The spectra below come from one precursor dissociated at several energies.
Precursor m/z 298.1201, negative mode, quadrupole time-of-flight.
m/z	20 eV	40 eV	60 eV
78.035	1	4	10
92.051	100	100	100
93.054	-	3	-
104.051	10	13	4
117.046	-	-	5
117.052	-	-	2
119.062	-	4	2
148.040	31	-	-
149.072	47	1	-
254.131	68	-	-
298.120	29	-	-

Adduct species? [M-H]-
Fragment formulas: 254.131 C15H16N3O-; 149.072 C8H9N2O-; 148.040 C8H6NO2-; 104.051 C7H6N-; 92.051 C6H6N-
What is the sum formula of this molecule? C16H17N3O3
Structure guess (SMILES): CCc1ccnc(C(=O)NC(Cc2ccncc2)C(=O)O)c1
Name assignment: 2-[(4-ethylpyridin-2-yl)formamido]-3-(pyridin-4-yl)propanoic acid
